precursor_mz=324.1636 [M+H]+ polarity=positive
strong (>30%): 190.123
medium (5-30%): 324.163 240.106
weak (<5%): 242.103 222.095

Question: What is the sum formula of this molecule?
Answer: C17H25NO3S
Question: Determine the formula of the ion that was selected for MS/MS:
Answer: C17H26NO3S+
Question: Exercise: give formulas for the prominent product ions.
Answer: 240.106 C12H18NO2S+; 222.095 C12H16NOS+; 190.123 C12H16NO+
Question: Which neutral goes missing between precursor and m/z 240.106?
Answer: C5H8O
Question: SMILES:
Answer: CC(C)(C)C(=O)Nc1cccc(CS(=O)C2CCOCC2)c1
Question: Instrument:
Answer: Bruker timsTOF Pro 2
Question: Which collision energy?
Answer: 20 eV
Question: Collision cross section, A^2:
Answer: 177.5
